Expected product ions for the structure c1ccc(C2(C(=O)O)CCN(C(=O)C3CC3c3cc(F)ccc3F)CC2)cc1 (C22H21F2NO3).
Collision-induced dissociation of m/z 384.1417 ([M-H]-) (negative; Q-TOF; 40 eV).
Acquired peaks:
mz[320.146]=38 C21H19FNO-
mz[292.150]=8 C20H19FN-
mz[292.113]=29
mz[290.095]=4
mz[274.105]=4 C16H14F2NO-
mz[265.104]=3
mz[200.108]=12 C13H14NO-
mz[190.067]=42 C11H9FNO-
mz[179.031]=100 C10H5F2O-
mz[175.044]=40 C10H6FNO-
mz[172.076]=56 C11H10NO-
mz[170.060]=6 C11H8NO-
mz[161.040]=5
mz[159.026]=4
mz[153.052]=10 C9H7F2-
mz[151.036]=4 C9H5F2-
mz[133.045]=19 C9H6F-
mz[113.022]=11 C6H3F2-
mz[111.026]=3
mz[93.015]=7 C6H2F-
